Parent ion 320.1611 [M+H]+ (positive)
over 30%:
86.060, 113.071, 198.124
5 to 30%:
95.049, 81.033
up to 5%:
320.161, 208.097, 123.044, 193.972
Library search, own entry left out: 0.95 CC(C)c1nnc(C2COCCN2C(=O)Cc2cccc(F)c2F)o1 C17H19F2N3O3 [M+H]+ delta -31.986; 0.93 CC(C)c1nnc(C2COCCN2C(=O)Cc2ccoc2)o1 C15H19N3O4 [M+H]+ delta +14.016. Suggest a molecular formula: C16H21N3O4. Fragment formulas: 198.124 C9H16N3O2+; 113.071 C5H9N2O+; 86.060 C4H8NO+. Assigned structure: CC(C)c1nnc(C2COCCN2C(=O)CCc2ccoc2)o1. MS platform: Bruker timsTOF Pro 2. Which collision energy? stepped 20/40/60 eV. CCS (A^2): 169.1.
